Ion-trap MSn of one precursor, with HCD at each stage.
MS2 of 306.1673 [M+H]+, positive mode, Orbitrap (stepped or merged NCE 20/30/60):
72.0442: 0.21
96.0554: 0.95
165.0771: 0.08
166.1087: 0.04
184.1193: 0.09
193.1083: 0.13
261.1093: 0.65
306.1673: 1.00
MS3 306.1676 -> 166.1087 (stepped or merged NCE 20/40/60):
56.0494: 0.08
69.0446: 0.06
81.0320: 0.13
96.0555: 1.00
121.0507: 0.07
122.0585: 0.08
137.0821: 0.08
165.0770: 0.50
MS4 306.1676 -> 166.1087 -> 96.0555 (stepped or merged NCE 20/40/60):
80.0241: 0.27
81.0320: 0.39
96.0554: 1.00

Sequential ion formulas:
C13H20N7O2+ -(C6H8N2O2)-> C7H12N5+
formula	C13H19N7O2
name	N-{4-(dimethylamino)-6-[(6-ethoxy-3-pyridazinyl)oxy]-1,3,5-triazin-2-yl}-N,N-dimethylamine
smiles	CCOc1ccc(Oc2nc(N(C)C)nc(N(C)C)n2)nn1
